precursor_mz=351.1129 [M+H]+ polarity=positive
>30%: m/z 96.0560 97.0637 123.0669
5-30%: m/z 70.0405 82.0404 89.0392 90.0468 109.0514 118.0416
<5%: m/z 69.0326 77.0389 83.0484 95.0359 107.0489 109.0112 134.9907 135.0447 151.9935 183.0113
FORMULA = C15H18N4O4S
FRAGMENTS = 183.0113 C8H7O3S+, 123.0669 C5H7N4+, 109.0514 C4H5N4+, 96.0560 C4H6N3+, 90.0468 C7H6+, 89.0392 C7H5+, 82.0404 C3H4N3+, 70.0405 C2H4N3+
RDBE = 9
SMILES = CCOC(=O)c1ccc(C)c(S(=O)(=O)N2CCn3cnnc3C2)c1
INSTRUMENT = Bruker timsTOF Pro 2
COLLISION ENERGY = 60 eV
CCS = 182.3
